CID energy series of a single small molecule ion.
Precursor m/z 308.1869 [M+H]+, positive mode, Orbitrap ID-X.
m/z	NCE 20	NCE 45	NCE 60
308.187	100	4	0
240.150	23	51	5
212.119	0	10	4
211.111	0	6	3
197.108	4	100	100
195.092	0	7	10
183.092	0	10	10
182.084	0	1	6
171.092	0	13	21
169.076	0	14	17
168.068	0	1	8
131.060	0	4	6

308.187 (C18H22N5+) rules the low-energy spectrum, and 197.108 (C13H13N2+) rules the high-energy one.
- Anyone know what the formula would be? C18H21N5
- Compound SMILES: c1cnc2nc(C3CCN(CCn4cccn4)CC3)ccc2c1
- Assigned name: 2-{1-[2-(1H-pyrazol-1-yl)ethyl]piperidin-4-yl}-1,8-naphthyridine
